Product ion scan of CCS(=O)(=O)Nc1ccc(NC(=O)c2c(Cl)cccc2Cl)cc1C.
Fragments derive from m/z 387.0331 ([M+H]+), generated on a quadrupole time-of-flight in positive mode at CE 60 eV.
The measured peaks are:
[172.9561,100](C7H3Cl2O+) [144.9611,43](C6H3Cl2+) [108.9841,10](C6H2Cl+) [121.0765,10](C7H9N2+) [94.0657,6]
